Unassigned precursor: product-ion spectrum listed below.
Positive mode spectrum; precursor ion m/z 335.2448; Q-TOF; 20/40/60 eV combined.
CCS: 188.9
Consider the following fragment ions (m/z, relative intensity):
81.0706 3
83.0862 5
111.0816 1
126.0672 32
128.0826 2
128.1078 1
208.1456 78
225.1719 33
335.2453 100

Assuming [M+H]+, subtracting the adduct gives 335.2448 - 1.0073 = 334.2375 Da for the neutral.
Accurate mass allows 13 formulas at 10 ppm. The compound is C18H30N4O2 (+1.9 ppm, 6 rings plus double bonds).
Can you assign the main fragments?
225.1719 C11H21N4O+, loss of C7H10O
208.1456 C11H18N3O+, loss of C7H13NO
126.0672 C5H8N3O+, loss of C13H23NO
83.0862 C6H11+, loss of C12H20N4O2
Our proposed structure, C1CCC(NC(=O)C2CC(C)(C)C2)C(Cc2nn(C)c(=O)n2C)C1, matches the formula C18H30N4O2.
